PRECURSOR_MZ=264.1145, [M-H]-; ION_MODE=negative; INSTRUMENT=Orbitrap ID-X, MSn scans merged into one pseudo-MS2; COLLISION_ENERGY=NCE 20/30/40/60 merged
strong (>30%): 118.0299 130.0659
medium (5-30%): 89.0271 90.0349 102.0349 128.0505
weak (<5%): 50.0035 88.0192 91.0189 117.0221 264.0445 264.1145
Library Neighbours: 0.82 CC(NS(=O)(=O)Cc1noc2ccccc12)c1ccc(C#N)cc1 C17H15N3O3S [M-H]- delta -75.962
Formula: C16H15N3O
Fragments: 130.0659 C9H8N-, 128.0505 C9H6N-, 118.0299 C7H4NO-, 102.0349 C7H4N-, 89.0271 C6H3N-
Groups: amide, nitrile, benzene ring, pyridine
Smiles: Cc1ccncc1NC(=O)C(C)c1cccc(C#N)c1
